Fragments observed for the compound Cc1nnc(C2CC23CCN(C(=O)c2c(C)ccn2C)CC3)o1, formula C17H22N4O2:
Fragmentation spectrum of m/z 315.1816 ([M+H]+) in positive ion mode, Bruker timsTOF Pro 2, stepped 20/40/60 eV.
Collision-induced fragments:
122.061	100	C7H8NO+
220.109	14	C11H14N3O2+
94.066	6	C6H8N+
77.039	3	C6H5+
315.182	2	C17H23N4O2+
93.058	2	C6H7N+
CCS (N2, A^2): 170.1
